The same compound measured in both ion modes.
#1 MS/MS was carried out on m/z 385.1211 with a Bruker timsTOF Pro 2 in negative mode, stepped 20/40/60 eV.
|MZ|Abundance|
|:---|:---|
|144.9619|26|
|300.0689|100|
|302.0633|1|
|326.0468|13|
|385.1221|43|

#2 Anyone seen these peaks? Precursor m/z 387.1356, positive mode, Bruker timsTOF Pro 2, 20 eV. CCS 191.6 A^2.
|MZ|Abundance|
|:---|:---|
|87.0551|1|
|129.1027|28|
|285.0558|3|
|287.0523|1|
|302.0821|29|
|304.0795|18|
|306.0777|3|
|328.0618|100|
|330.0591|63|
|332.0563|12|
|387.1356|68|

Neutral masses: 386.1284 from 385.1211 as [M-H]-; 386.1283 from 387.1356 as [M+H]+.
- Molecular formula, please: C17H24Cl2N4O2
- Major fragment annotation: from the [M-H]- precursor, 326.0468 C14H14Cl2N3O2-, 300.0689 C13H16Cl2N3O-, 144.9619 C6H3Cl2-
- What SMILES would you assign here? Clc1cc(Cl)cc(C(=O)NC2CCN(CCNC(=O)NC(C)C)C2)c1
- Can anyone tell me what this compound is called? 3,5-dichloro-N-[1-(2-{[(propan-2-yl)carbamoyl]amino}ethyl)pyrrolidin-3-yl]benzamide
